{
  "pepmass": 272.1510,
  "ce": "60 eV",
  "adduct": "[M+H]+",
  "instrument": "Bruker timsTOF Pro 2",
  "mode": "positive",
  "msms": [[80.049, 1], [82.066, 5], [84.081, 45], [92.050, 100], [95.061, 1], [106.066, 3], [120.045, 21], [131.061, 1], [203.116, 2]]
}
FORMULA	C14H17N5O
SMILES	O=C(Cc1cccnc1)N1CCCC1Cn1ccnn1
